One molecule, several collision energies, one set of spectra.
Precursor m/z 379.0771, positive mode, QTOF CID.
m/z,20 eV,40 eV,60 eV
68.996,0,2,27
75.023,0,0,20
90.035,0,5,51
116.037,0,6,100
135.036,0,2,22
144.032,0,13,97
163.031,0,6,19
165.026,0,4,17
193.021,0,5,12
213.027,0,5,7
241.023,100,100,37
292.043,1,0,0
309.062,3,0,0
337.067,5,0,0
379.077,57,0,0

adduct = [M+H]+
fragments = 165.026 C8H3F2N2+, 75.023 C6H3+, 68.996 CF3+
formula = C15H9F3N6O3
smiles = Cc1nc(Cc2noc(-c3ccc(-c4noc(C(F)(F)F)n4)cc3)n2)no1
